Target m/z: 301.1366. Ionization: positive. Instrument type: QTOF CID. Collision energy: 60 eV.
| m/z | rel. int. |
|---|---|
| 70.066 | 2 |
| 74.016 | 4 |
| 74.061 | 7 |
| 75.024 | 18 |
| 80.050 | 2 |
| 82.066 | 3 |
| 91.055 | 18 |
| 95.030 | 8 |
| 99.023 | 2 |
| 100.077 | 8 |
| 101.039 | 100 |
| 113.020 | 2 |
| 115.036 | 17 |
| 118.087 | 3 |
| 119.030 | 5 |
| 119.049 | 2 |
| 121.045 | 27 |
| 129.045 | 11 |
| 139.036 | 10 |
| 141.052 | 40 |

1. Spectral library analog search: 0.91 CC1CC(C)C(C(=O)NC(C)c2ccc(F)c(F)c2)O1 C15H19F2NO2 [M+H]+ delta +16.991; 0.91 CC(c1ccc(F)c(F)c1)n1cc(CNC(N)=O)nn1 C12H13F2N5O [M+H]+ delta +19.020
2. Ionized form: [M+H]+
3. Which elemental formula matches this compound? C14H18F2N2O3
4. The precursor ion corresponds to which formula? C14H19F2N2O3+
5. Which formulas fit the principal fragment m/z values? 141.052 C8H7F2+; 139.036 C8H5F2+; 121.045 C8H6F+; 115.036 C6H5F2+; 101.039 C8H5+
6. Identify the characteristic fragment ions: 100.077 = methylene-morpholinium
7. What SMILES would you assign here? CC(NC(=O)N1CCOC(CO)C1)c1ccc(F)c(F)c1
